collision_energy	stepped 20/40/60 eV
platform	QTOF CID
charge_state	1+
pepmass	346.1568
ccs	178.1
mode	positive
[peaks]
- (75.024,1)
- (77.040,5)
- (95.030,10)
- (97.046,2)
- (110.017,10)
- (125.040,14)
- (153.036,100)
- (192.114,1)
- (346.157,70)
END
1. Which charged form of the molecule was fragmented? [M+H]+
2. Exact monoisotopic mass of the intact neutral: 345.1489
3. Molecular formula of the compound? C18H20FN3O3
4. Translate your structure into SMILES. COc1cccc(C(=O)N2CC3CCCC3(c3nnc(C)o3)C2)c1F
